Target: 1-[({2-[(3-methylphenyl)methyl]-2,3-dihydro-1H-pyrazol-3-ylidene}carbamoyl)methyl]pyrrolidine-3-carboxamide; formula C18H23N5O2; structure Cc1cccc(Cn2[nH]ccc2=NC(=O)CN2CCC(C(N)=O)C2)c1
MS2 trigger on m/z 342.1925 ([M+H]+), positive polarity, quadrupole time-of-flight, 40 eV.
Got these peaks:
dominant (>30%): 127.0870 [C6H11N2O+] 105.0701 [C8H9+] 98.0601 [C5H8NO+] | intermediate (5-30%): 110.0600 [C6H8NO+] 82.0651 [C5H8N+] 70.0653 [C4H8N+] | minor (<5%): 219.0885 [C10H11N4O2+] 191.0929 [C9H11N4O+] 125.0714 [C6H9N2O+] 124.0505 [C5H6N3O+] 103.0546 [C8H7+] 96.0558 [C4H6N3+] 79.0545 [C6H7+] 77.0386 [C6H5+]
